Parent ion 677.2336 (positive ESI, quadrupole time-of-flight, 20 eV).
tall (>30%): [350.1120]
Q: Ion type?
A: [2M+Na]+
Q: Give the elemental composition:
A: C17H17N3O4
